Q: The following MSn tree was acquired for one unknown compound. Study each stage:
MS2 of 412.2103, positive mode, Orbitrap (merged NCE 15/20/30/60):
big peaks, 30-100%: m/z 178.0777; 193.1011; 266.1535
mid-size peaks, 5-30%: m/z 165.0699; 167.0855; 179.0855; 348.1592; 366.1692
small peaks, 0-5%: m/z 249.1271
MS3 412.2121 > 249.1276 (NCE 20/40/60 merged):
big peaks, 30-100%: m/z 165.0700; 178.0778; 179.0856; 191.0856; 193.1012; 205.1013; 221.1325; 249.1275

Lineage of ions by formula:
C24H30NO5+ -(C6H13NO4)-> C18H17O+
Q: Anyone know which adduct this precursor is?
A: [M+H]+
Q: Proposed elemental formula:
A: C24H29NO5
Q: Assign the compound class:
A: Benzenoids > Benzene and substituted derivatives > Biphenyls and derivatives
Q: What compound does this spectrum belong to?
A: Sacubitril
Q: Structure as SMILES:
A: CCOC(=O)C(C)CC(Cc1ccc(-c2ccccc2)cc1)NC(=O)CCC(=O)O
